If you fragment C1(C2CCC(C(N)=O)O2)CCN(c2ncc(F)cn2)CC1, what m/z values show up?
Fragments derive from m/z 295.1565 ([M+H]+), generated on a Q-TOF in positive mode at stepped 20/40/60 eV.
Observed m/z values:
Strong, above 30% of base peak at m/z 126.0466; 295.1574.
Medium, 5-30% at m/z 97.0202; 99.0358; 140.0622; 250.1355.
Weak, below 5% at m/z 91.0550; 114.0468; 124.0310; 152.0622; 178.0781.
Collision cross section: 160.4
